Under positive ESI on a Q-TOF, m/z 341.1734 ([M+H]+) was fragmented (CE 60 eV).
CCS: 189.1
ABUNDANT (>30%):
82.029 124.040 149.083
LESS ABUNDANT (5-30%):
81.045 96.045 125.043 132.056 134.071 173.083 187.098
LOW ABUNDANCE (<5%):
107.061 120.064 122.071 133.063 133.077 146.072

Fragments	149.083 C7H9N4+; 134.071 C7H8N3+; 132.056 C7H6N3+; 124.040 C6H6NO2+; 82.029 C4H4NO+
Formula	C17H20N6O2
Smiles	Cc1cn2nc(NC3CCN(C(=O)c4nc(C)oc4C)C3)ccc2n1
Name	1-(2,5-dimethyl-1,3-oxazole-4-carbonyl)-N-{2-methylimidazo[1,2-b]pyridazin-6-yl}pyrrolidin-3-amine
